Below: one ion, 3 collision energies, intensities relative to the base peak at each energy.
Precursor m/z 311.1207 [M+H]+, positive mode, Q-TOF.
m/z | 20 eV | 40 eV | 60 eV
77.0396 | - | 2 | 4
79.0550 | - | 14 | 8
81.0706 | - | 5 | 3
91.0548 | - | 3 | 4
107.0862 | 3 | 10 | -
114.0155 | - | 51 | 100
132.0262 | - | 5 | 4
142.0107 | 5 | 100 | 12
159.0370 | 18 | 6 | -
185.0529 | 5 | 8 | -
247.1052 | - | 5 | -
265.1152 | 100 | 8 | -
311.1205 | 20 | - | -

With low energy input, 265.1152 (C14H15F2N2O+) is the prominent product ion; with high energy input, 114.0155 (C5H2F2N+) is.
fragments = 265.1152 C14H15F2N2O+, 159.0370 C6H5F2N2O+, 142.0107 C6H2F2NO+, 114.0155 C5H2F2N+
formula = C15H16F2N2O3
smiles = O=C(O)C1CC2CCCCC2N1C(=O)c1ncc(F)cc1F
name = 1-(3,5-difluoropyridine-2-carbonyl)-octahydro-1H-indole-2-carboxylic acid
